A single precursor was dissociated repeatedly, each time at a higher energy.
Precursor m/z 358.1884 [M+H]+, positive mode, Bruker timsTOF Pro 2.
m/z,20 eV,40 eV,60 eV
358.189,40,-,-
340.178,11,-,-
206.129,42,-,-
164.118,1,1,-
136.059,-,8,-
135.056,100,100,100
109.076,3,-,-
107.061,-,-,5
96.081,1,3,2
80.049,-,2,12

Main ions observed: 340.178 C18H22N5O2+; 206.129 C11H16N3O+; 135.056 C7H7N2O+; 80.049 C5H6N+. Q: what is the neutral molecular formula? C18H23N5O3. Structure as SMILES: C1CC1c1noc(CC2(O)CCCN(C(=O)c3cnn4c3CCC4)C2)n1.
